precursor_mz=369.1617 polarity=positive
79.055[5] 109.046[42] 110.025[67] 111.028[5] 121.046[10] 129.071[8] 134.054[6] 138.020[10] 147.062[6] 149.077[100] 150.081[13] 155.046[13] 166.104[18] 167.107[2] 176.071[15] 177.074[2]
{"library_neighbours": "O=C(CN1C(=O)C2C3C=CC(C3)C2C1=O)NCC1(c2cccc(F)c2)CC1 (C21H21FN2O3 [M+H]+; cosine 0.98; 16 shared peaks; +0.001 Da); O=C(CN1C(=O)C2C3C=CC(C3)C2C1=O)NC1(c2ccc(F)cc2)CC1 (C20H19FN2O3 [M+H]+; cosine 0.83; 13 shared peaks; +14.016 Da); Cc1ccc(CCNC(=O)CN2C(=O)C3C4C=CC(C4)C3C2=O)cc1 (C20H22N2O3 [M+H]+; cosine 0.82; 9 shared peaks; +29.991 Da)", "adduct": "[M+H]+", "neutral_mass": "368.1536", "candidate_formulas": "C21H21FN2O3 (+2.2 ppm), C21H24N2O2S (-3.9 ppm), C19H18F2N6 (-4.6 ppm); 82 CHNOPSFCl formulas within 10 ppm", "formula": "C21H21FN2O3", "fragments": "166.104 C10H13FN+, 155.046 C6H7N2O3+, 149.077 C10H10F+, 121.046 C8H6F+, 109.046 C7H6F+", "diagnostic_ions": "109.046 = fluorobenzyl", "smiles": "O=C(CN1C(=O)C2C3C=CC(C3)C2C1=O)NCC1(c2ccccc2F)CC1", "instrument": "Bruker timsTOF Pro 2", "collision_energy": "40 eV", "ccs": "185.1"}
